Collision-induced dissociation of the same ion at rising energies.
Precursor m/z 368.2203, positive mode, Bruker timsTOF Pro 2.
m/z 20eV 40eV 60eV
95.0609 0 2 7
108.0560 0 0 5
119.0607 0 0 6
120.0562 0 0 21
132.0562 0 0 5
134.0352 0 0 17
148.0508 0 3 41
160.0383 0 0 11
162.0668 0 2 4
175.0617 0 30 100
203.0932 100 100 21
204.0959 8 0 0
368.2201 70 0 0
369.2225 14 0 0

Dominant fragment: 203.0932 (C10H11N4O+) at low energy, 175.0617 (C8H7N4O+) at high energy.
Question: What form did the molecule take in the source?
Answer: [M+H]+
Question: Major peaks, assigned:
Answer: 203.0932 C10H11N4O+, 175.0617 C8H7N4O+, 148.0508 C7H6N3O+, 134.0352 C6H4N3O+, 120.0562 C6H6N3+
Question: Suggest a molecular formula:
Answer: C19H25N7O
Question: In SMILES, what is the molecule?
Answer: CCn1cc(C(=O)N2CCC(c3c[nH]nc3C)CC2)c(-c2cnn(C)c2)n1
